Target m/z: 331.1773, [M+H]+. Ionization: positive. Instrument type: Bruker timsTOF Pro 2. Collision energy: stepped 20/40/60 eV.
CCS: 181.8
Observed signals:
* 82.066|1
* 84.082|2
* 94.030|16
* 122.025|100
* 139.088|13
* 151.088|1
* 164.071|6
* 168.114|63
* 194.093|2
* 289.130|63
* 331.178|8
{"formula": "C17H22N4O3", "name": "5-[3-(3-methyl-1,2,4-oxadiazol-5-yl)piperidine-1-carbonyl]-2-(propan-2-yloxy)pyridine", "smiles": "Cc1noc(C2CCCN(C(=O)c3ccc(OC(C)C)nc3)C2)n1"}
